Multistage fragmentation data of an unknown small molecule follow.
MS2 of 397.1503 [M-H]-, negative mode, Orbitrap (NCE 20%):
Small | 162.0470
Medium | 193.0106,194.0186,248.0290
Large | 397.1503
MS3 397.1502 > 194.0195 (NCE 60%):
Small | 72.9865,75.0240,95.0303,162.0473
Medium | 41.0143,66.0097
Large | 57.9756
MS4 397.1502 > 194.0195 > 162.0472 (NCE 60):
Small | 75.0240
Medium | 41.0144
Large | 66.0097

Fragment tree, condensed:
C21H22FN4OS- -(C13H17NO)-> C8H5FN3S- -(S)-> C8H5FN3-
1. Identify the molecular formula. C21H23FN4OS
2. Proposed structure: CC(CCc1ccccc1)NC(=O)C(C)Sc1n[nH]c(-c2ccccc2F)n1
